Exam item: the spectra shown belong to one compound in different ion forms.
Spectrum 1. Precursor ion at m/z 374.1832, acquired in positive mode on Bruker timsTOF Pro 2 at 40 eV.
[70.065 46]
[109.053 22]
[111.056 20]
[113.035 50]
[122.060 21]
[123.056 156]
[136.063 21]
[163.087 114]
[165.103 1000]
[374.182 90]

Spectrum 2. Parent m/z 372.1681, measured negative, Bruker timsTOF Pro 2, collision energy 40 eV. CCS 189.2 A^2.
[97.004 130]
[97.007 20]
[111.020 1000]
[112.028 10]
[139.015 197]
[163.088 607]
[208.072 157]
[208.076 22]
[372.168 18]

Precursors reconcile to 373.1759 from 374.1832 as [M+H]+, 373.1754 from 372.1681 as [M-H]-.
1. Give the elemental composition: C18H23N5O4
2. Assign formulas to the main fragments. from the [M-H]- precursor, 208.072 C9H10N3O3-; 163.088 C9H11N2O-; 139.015 C5H3N2O3-; 111.020 C4H3N2O2-; 97.004 C3HN2O2-
3. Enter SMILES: c1(N2CCCC2)ncccc1OC1CCN(C(=O)CN2CC(=O)NC2=O)C1
